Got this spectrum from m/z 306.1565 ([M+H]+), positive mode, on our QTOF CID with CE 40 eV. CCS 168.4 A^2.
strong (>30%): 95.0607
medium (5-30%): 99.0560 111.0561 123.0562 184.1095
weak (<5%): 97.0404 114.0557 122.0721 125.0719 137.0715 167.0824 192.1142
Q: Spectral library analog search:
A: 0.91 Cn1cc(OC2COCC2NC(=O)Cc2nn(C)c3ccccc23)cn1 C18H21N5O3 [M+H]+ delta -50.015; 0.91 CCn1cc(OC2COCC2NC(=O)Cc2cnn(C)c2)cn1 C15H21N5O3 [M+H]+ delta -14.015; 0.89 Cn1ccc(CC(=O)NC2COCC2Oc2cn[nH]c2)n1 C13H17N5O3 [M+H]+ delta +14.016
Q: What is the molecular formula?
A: C14H19N5O3
Q: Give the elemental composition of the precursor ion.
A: C14H20N5O3+
Q: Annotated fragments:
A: 184.1095 C8H14N3O2+, 123.0562 C6H7N2O+, 111.0561 C5H7N2O+, 99.0560 C4H7N2O+, 95.0607 C5H7N2+
Q: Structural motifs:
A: amide; pyrazole
Q: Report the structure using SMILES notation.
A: Cc1cc(CC(=O)NC2COCC2Oc2cnn(C)c2)n[nH]1
Q: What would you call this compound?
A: 2-(5-methyl-1H-pyrazol-3-yl)-N-[(3S,4S)-4-[(1-methyl-1H-pyrazol-4-yl)oxy]oxolan-3-yl]acetamide
